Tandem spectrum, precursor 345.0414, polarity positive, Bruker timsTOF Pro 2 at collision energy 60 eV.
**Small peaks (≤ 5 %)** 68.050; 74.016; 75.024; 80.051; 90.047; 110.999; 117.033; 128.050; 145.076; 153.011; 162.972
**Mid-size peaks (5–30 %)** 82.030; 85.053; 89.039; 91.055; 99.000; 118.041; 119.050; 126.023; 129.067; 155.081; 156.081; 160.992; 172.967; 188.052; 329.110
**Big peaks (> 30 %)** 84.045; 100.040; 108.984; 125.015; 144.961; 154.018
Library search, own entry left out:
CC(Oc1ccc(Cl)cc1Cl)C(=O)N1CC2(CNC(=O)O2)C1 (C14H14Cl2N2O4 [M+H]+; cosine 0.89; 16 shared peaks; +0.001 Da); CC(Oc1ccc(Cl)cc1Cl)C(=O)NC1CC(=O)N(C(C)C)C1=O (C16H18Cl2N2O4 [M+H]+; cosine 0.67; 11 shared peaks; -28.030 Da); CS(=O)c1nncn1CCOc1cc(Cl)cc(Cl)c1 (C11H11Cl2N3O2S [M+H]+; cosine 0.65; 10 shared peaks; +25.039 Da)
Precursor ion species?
[M+H]+
Formula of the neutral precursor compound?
C14H14Cl2N2O4
What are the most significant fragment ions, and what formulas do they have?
144.961 C6H3Cl2+; 125.015 C7H6Cl+; 108.984 C6H2Cl+
Which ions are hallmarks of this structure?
125.015 = chlorobenzyl
SMILES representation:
CC(Oc1ccc(Cl)c(Cl)c1)C(=O)N1CC2(CNC(=O)O2)C1
